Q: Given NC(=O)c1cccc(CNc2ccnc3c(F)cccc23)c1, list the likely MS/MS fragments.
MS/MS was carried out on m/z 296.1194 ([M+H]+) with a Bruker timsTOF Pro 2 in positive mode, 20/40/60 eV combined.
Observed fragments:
77.040,96
79.055,92
106.066,206 <C7H8N+>
116.050,31 <C8H6N+>
134.061,528 <C8H8NO+>
135.058,46
279.094,51 <C17H12FN2O+>
296.120,1000 <C17H15FN3O+>
Collision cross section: 169.7
